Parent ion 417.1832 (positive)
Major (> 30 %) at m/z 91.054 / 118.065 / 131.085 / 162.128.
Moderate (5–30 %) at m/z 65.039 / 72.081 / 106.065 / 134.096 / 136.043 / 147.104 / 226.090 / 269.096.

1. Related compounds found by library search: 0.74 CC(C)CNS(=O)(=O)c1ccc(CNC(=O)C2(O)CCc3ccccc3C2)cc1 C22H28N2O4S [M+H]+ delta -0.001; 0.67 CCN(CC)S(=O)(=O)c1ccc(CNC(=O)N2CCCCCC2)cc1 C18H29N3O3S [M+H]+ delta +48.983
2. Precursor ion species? [M+H]+
3. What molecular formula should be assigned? C22H28N2O4S
4. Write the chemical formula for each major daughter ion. 162.128 C11H16N+, 147.104 C10H13N+, 131.085 C10H11+, 118.065 C8H8N+, 91.054 C7H7+
5. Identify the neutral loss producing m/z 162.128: C11H13NO4S
6. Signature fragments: 91.054 = benzyl/tropylium
7. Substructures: amide, alcohol, sulfonamide, benzene ring
8. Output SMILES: CCN(CC)S(=O)(=O)c1ccc(CNC(=O)C2(O)CCc3ccccc3C2)cc1
9. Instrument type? Orbitrap ID-X, MSn scans merged into one pseudo-MS2
10. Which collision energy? NCE 20/30/40/60 merged
